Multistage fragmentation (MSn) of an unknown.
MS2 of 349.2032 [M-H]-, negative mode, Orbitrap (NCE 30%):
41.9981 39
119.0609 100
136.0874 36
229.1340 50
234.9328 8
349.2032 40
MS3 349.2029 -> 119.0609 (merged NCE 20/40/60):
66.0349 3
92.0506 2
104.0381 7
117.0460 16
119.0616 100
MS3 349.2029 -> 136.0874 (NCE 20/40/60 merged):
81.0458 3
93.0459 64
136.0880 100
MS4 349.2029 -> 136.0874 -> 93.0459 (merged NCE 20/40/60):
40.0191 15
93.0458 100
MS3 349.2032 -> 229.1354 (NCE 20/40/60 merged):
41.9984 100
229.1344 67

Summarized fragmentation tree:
C21H25N4O- -(C14H18N2O)-> C7H7N2-
C21H25N4O- -(C14H15NO)-> C7H10N3- -(C2H5N)-> C5H5N2-
C21H25N4O- -(C7H8N2)-> C14H17N2O-
- Formula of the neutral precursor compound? C21H26N4O
- Report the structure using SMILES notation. O=C(NC1CCc2nc[nH]c2C1)NC1C2CCC1Cc1ccccc1C2
- Name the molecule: 1-(4,5,6,7-tetrahydro-1H-1,3-benzodiazol-5-yl)-3-{tricyclo[8.2.1.0,3,8]trideca-3,5,7-trien-13-yl}urea
